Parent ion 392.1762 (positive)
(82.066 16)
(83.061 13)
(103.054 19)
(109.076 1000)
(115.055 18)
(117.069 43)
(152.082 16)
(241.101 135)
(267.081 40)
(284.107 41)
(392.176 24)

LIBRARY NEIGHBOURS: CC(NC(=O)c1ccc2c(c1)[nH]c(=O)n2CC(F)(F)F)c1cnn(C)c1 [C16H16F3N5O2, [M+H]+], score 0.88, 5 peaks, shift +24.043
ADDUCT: [M+H]+
CANDIDATE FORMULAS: C11H31ClN7O2PS (+0.8 ppm), C16H32Cl2FNO4 (-0.8 ppm), C18H25N5O3S (+2.8 ppm), C15H27Cl2N7O (+9.0 ppm); 97 CHNOPSFCl formulas within 10 ppm
FORMULA: C18H25N5O3S
SMILES: CC(NC(=O)N1CCc2c(cccc2S(=O)(=O)N(C)C)C1)c1ccn(C)n1
INSTRUMENT: Bruker timsTOF Pro 2
COLLISION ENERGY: stepped 20/40/60 eV
CCS: 191.7
